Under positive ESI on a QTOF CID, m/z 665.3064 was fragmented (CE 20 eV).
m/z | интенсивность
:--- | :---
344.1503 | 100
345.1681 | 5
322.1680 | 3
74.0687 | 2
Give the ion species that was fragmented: [2M+Na]+. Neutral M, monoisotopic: 321.1590. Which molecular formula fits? C18H19N5O. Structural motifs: amide; aniline nitrogen; benzene ring; pyridine; pyrazole. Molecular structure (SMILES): CN(C)c1cccc(C(=O)Nc2cnn(Cc3ccncc3)c2)c1.
